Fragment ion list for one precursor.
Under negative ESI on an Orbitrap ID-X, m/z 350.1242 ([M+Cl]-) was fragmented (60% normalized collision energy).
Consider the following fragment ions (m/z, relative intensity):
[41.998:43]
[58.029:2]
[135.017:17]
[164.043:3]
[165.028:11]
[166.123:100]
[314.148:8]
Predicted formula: C15H20F3N3O. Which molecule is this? 2-cyclohexyl-N-{[4-(trifluoromethyl)-1H-imidazol-2-yl]methyl}cyclopropane-1-carboxamide. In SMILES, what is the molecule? FC(F)(F)c1cnc(CNC(=O)C2CC2C2CCCCC2)[nH]1.
